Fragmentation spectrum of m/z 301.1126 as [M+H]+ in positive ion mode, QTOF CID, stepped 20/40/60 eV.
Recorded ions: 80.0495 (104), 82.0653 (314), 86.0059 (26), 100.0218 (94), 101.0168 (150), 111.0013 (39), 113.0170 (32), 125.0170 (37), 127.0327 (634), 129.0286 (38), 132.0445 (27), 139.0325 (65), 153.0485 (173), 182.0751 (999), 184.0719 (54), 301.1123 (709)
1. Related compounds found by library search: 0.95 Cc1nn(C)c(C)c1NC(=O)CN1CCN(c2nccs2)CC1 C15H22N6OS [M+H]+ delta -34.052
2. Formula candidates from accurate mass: C13H21N2O2PS (-2.7 ppm), C15H16N4OS (+2.8 ppm), C13H18FN2O3P (+4.7 ppm), C8H13FN10S (+7.9 ppm); 42 CHNOPSFCl formulas within 10 ppm
3. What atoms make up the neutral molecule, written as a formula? C15H16N4OS
4. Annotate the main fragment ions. 182.0751 C8H12N3S+; 127.0327 C5H7N2S+; 82.0653 C5H8N+
5. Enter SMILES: c1ccc2oc(CN3CCN(c4nccs4)CC3)nc2c1
